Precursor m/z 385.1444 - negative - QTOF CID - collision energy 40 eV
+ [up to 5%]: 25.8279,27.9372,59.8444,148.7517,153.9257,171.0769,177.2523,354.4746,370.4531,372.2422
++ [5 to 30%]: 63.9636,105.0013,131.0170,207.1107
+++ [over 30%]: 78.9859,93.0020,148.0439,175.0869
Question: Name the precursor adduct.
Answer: [M+HCOO]-
Question: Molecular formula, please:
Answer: C16H24N2O4S
Question: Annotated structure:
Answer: COc1ccccc1C(C)(C)NC(=O)NC1CCCS(=O)(=O)C1
